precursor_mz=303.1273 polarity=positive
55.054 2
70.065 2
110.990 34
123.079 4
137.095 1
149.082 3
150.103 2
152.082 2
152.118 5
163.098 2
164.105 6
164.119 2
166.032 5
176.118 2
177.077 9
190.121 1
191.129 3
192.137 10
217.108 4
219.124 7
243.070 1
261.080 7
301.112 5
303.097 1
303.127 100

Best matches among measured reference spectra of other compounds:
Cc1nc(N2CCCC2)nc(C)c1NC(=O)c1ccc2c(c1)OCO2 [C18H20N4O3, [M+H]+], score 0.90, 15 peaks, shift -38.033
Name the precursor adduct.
[M+H]+
State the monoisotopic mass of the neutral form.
302.1201
Composition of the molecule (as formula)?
C15H18N4OS
Predicted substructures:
amide; pyrrolidine; thiophene; pyrimidine
Best-matching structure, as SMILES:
Cc1nc(N2CCCC2)nc(C)c1NC(=O)c1cccs1
Instrument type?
Orbitrap ID-X
Which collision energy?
merged NCE 20/60
